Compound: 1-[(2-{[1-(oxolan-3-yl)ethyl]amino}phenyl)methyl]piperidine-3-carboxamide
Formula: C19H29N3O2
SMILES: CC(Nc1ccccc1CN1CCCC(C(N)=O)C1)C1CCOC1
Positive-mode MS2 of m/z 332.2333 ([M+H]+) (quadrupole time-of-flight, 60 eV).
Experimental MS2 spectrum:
91.055 656 C7H7+
105.071 177 C8H9+
117.058 187 C8H7N+
119.074 198 C8H9N+
120.082 329 C8H10N+
132.082 554 C9H10N+
134.097 999 C9H12N+
144.082 627 C10H10N+
146.097 228 C10H12N+
158.097 618 C11H12N+
159.105 353 C11H13N+
174.129 183 C12H16N+
